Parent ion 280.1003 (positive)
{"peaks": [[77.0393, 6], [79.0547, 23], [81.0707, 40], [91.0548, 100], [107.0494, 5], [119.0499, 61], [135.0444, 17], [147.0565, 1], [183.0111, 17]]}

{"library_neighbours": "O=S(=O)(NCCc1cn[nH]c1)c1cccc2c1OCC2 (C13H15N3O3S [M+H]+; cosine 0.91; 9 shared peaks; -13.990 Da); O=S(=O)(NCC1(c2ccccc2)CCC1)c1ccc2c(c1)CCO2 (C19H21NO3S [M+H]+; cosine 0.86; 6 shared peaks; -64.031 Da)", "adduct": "[M+H]+", "formula": "C14H17NO3S", "fragments": "119.0499 C8H7O+; 91.0548 C7H7+; 81.0707 C6H9+", "diagnostic_ions": "91.0548 = benzyl/tropylium, 77.0393 = phenyl", "smiles": "O=S(=O)(NC1CC2CC2C1)c1cccc2c1OCC2", "name": "N-{bicyclo[3.1.0]hexan-3-yl}-2,3-dihydro-1-benzofuran-7-sulfonamide", "instrument": "Bruker timsTOF Pro 2", "collision_energy": "40 eV"}
